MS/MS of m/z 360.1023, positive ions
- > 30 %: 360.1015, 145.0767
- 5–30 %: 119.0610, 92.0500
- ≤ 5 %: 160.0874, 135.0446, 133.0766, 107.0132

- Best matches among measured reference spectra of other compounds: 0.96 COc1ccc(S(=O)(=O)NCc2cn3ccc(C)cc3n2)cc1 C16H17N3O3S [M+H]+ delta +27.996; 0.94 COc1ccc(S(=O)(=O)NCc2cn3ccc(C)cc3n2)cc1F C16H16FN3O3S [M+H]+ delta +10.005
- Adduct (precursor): [M+H]+
- From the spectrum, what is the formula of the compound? C17H17N3O4S
- Seeing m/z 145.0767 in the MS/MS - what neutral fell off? C8H9NO4S
- Substructure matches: sulfonamide; benzene ring; pyridine; imidazole
- Proposed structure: Cc1ccn2cc(CNS(=O)(=O)c3ccc4c(c3)OCCO4)nc2c1
- Instrument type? Bruker timsTOF Pro 2
- Energy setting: stepped 20/40/60 eV
- CCS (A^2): 185.4
